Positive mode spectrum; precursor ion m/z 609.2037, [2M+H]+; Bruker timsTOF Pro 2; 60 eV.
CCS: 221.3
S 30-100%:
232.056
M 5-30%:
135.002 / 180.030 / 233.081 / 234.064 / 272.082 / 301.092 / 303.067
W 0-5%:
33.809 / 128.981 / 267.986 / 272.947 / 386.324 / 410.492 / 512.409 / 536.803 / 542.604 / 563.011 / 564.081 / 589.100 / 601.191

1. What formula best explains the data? C14H16N4O2S
2. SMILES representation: CN(C)C(=O)C1CCCN1C(=O)c1ncnc2ccsc12
